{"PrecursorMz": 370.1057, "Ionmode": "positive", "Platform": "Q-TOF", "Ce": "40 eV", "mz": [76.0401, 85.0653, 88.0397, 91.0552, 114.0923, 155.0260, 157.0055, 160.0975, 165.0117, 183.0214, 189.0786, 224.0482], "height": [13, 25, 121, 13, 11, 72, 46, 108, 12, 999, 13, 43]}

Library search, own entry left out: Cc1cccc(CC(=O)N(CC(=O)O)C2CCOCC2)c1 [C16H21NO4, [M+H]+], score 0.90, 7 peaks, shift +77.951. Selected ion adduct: [M+H]+. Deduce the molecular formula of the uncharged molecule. C17H20ClNO6. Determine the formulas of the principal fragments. 183.0214 C9H8ClO2+; 160.0975 C7H14NO3+; 88.0397 C3H6NO2+. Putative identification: 2-[2-(8-chloro-2,3-dihydro-1,4-benzodioxin-6-yl)-N-(oxan-4-yl)acetamido]acetic acid. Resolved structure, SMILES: O=C(O)CN(C(=O)Cc1cc(Cl)c2c(c1)OCCO2)C1CCOCC1.
